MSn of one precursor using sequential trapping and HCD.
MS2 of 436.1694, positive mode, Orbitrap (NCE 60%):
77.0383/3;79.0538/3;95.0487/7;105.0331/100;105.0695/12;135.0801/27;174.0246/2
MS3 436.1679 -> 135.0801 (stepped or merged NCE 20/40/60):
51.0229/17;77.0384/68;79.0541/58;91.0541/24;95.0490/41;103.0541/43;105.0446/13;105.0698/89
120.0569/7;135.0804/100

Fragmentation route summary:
C24H26N3O3S+ -(C15H15N3O2S)-> C9H11O+
Which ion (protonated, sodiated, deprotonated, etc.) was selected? [M+H]+. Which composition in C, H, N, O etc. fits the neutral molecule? C24H25N3O3S. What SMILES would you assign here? COc1ccccc1CCNC(=O)C1CCCc2sc(NC(=O)c3ccccc3)nc21.
